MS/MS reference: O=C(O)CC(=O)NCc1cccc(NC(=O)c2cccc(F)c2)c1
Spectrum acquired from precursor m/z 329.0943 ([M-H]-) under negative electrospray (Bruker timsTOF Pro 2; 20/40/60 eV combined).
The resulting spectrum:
strong (>30%): 285.106 [C16H14FN2O2-]
medium (5-30%): 95.030 [C6H4F-] 189.067 [C10H9N2O2-]
weak (<5%): 75.023 [C6H3-] 145.077 [C9H9N2-]
